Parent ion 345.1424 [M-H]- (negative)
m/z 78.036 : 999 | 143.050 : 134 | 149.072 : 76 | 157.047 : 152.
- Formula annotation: C19H20F2N2O2
- What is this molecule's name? N-[6-(difluoromethoxy)-1,2,3,4-tetrahydronaphthalen-1-yl]-3-ethylpyridine-4-carboxamide
- Tentative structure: CCc1cnccc1C(=O)NC1CCCc2cc(OC(F)F)ccc21
- Which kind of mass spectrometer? Bruker timsTOF Pro 2
- Collision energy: 60 eV
- Collision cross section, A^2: 183.7
